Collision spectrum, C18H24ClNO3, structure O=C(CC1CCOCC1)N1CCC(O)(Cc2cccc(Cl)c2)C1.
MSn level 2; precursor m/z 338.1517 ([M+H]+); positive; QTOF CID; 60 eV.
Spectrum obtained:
m/z 68.0503 [4] = C4H6N+, 83.0499 [20] = C5H7O+, 89.0390 [6] = C7H5+, 103.0549 [4] = C8H7+, 115.0542 [4] = C9H7+, 125.0161 [100] = C7H6Cl+, 129.0705 [7] = C10H9+, 130.0662 [5] = C9H8N+, 130.0786 [13] = C10H10+, 139.0319 [5] = C8H8Cl+, 141.0704 [13] = C11H9+, 142.0781 [17] = C11H10+, 149.0154 [5] = C9H6Cl+, 162.0241 [4] = C10H7Cl+, 165.0475 [8] = C10H10Cl+, 194.0735 [6] = C11H13ClN+.
CCS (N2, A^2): 182.6
